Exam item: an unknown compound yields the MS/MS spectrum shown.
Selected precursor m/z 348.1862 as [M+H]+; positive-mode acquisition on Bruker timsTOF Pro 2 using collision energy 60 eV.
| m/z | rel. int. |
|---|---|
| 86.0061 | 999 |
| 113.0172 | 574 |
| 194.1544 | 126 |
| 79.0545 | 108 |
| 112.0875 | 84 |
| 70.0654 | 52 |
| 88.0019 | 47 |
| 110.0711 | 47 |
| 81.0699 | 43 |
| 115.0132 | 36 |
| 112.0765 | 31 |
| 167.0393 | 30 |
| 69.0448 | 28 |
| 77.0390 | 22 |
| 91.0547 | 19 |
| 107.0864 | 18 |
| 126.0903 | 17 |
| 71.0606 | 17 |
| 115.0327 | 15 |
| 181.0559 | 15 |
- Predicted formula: C17H25N5OS
- Output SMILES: C1CN(c2nn3cc(C)nc3s2)CCN1C(=O)CCC1CCCC1
